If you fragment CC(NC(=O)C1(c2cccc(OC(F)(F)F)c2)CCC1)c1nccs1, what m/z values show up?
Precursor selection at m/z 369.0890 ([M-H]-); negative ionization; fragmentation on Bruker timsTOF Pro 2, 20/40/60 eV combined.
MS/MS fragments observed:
369.090:76 215.069:100 84.991:95 83.992:2
